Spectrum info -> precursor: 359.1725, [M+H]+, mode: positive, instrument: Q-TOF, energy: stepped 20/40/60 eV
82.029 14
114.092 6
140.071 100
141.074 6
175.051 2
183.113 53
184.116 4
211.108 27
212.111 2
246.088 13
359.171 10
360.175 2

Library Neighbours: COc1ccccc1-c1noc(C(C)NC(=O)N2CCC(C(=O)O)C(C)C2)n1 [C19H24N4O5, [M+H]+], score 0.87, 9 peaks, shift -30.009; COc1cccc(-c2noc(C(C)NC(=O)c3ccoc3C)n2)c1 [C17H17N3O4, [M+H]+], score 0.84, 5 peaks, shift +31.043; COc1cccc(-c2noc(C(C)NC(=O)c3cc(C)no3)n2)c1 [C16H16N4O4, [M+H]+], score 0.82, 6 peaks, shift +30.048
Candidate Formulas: C11H19F5N8 (-0.2 ppm), C18H22N4O4 (+3.1 ppm), C10H26N6O6S (+4.9 ppm), C15H24ClFN6O (-8.9 ppm); 65 CHNOPSFCl formulas within 10 ppm
Formula: C18H22N4O4
Precursor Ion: C18H23N4O4+
Fragments: 246.088 C12H12N3O3+, 183.113 C9H15N2O2+, 140.071 C7H10NO2+, 114.092 C6H12NO+, 82.029 C4H4NO+
Groups: methoxy; urea; benzene ring; morpholine
Smiles: COc1ccccc1-c1noc(C(C)NC(=O)N2CC3CCC(C2)O3)n1
Name: N-{1-[3-(2-methoxyphenyl)-1,2,4-oxadiazol-5-yl]ethyl}-8-oxa-3-azabicyclo[3.2.1]octane-3-carboxamide
